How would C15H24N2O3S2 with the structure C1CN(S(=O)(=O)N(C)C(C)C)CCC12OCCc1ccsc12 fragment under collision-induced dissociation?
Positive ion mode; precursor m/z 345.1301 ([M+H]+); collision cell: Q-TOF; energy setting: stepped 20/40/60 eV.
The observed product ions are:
m/z 165.070 (100); 345.131 (81) <C15H25N2O3S2+>; 190.069 (68) <C11H12NS+>; 175.058 (56) <C11H11S+>; 163.058 (40) <C10H11S+>; 272.042 (29) <C11H14NO3S2+>; 192.085 (26) <C11H14NS+>; 123.023 (26); 153.037 (26) <C8H9OS+>; 285.074 (24) <C12H17N2O2S2+>; 327.121 (22) <C15H23N2O2S2+>; 147.027 (21) <C9H7S+>; 93.996 (19) <CH4NO2S+>; 111.027 (18) <C6H7S+>; 208.080 (18) <C11H14NOS+>; 193.072 (17)
